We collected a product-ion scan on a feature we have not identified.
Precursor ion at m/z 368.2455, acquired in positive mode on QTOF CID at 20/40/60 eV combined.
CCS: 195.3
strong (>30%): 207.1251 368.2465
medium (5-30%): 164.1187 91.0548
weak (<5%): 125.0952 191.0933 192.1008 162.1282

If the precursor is [M+H]+, then M = 368.2455 - 1.0073 = 367.2382 Da.
Tolerance 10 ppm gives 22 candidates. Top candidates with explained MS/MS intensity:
C18H30FN5O2 -0.4 ppm, 100%
C21H29N5O +2.8 ppm, 100%
C18H33N5OS -6.4 ppm, 100%
Parsimony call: C21H29N5O (+2.8 ppm, RDBE 10) beats C18H30FN5O2, which covers the fragments equally but needs more heteroatom kinds.
Candidate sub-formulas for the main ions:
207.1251 C10H15N4O+, loss of C11H15N
192.1008 C9H12N4O+, loss of C12H18N
191.0933 C9H11N4O+, loss of C12H19N
164.1187 C9H14N3+, loss of C12H16N2O
91.0548 C7H7+, loss of C14H23N5O
The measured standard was 3-ethyl-3-phenyl-N-[3-(propan-2-yl)-5H,6H,7H,8H-[1,2,4]triazolo[4,3-a]pyridin-6-yl]azetidine-1-carboxamide (C21H29N5O), SMILES CCC1(c2ccccc2)CN(C(=O)NC2CCc3nnc(C(C)C)n3C2)C1.
